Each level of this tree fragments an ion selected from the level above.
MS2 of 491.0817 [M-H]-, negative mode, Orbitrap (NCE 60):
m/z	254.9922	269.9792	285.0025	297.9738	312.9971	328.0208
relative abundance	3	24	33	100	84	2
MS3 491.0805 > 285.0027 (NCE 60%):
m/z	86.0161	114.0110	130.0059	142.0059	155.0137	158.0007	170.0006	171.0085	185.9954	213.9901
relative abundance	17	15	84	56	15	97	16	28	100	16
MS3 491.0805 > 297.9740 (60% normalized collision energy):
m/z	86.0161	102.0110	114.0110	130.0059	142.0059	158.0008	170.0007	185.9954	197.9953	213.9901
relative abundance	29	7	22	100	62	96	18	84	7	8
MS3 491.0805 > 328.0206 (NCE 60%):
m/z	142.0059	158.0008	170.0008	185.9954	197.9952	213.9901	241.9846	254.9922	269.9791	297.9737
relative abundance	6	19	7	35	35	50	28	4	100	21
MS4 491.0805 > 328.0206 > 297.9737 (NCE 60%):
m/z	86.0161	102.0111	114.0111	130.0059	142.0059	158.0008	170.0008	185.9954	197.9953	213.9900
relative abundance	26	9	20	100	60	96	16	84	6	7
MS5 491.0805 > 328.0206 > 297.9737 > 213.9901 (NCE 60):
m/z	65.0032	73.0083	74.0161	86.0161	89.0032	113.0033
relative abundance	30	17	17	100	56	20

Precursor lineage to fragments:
C22H19O13- -(C8H14O6)-> C14H5O7-
C22H19O13- -(C6H11O5)-> C16H8O8- -(C2H6)-> C14H2O8-
1. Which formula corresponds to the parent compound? C22H20O13
2. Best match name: 3,3'-Di-O-Methylellagic Acid 4'-Glucoside
3. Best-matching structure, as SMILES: COc1c(O)cc2c(=O)oc3c(OC)c(OC4OC(CO)C(O)C(O)C4O)cc4c(=O)oc1c2c34
